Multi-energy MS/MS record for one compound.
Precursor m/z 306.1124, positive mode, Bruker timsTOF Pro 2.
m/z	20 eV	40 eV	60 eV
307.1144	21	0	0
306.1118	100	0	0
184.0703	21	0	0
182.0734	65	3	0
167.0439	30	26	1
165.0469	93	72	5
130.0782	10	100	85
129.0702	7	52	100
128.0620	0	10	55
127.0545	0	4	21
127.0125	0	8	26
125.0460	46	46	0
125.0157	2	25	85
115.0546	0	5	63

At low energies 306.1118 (C14H17ClN5O+) dominates the spectrum; 129.0702 (C10H9+) does so at high energies.
Ionization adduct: [M+H]+
Which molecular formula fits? C14H16ClN5O
In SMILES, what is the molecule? O=C(CCc1nn[nH]n1)N1CCCC1c1ccc(Cl)cc1
